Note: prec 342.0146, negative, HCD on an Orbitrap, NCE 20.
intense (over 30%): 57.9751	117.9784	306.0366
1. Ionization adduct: [M+Cl]-
2. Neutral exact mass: 307.0449
3. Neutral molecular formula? C13H13N3O2S2
4. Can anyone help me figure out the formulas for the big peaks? 306.0366 C13H12N3O2S2-, 57.9751 CNS-
5. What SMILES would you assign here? O=c1[nH]c2ccccc2c(=O)n1CCSC1=NCCS1
